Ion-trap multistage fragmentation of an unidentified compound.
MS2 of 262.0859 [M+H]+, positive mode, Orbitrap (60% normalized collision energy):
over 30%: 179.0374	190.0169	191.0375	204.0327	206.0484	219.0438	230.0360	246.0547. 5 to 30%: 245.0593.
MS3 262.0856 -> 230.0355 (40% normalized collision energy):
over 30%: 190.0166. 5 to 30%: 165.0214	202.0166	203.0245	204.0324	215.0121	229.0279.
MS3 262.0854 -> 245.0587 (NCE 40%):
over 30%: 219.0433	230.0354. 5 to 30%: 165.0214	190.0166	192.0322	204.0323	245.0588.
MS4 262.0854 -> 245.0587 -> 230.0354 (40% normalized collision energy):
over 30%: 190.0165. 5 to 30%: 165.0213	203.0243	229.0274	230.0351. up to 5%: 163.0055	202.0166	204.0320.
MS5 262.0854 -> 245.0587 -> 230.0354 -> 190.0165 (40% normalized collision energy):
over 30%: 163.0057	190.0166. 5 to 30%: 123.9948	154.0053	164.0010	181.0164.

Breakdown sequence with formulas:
C12H13ClN5+ -(CH6N)-> C11H7ClN4+
C12H13ClN5+ -(H3N)-> C12H10ClN4+ -(CH3)-> C11H7ClN4+ -(C2H2N)-> C9H5ClN3+
{"formula": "C12H12ClN5", "smiles": "Cn1ncc(-c2nc3cc(Cl)ccc3n2C)c1N"}
